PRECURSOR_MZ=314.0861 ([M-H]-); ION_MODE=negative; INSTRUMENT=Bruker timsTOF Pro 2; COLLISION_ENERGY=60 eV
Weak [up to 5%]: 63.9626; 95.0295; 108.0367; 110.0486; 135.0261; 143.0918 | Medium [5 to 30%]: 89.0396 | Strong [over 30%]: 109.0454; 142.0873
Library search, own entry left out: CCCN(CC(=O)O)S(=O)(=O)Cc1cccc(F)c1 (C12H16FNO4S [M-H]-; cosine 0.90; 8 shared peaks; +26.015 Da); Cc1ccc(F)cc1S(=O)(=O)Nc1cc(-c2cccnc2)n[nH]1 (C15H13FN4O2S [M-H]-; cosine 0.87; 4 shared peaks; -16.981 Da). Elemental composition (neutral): C14H18FNO4S. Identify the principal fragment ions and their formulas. 142.0873 C7H12NO2-; 109.0454 C7H6F-; 108.0367 C7H5F-; 95.0295 C6H4F-; 89.0396 C7H5-. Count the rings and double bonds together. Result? 6. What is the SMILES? CC1CCCN(S(=O)(=O)Cc2cccc(F)c2)C1C(=O)O.
